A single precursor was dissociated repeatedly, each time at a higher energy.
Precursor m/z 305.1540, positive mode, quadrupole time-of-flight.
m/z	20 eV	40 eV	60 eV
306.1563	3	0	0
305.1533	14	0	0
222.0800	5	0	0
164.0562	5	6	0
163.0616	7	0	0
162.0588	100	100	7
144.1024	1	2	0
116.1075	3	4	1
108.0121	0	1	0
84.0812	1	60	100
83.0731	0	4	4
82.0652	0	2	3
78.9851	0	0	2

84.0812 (C5H10N+) becomes the base peak at high energy, while 162.0588 (C6H12NO2S+) holds that role at low energy.
Adduct: [M+H]+
Fragments: 162.0588 C6H12NO2S+, 84.0812 C5H10N+
Formula: C13H24N2O4S
Smiles: CCC1CN(C(=O)C2CCCCN2S(C)(=O)=O)CCO1
Name: 2-ethyl-4-(1-methanesulfonylpiperidine-2-carbonyl)morpholine
